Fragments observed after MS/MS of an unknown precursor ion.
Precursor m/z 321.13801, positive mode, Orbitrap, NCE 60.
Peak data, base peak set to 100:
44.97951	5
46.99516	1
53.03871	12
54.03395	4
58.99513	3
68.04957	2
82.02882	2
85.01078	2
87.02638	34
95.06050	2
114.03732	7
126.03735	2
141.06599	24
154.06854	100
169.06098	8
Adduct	[M+H]+
Formula	C15H20N4O2S
Smiles	N(C(=O)c1nc(C)c(C)[nH]c1=O)C(C)(C)c1nc(C)c(C)s1
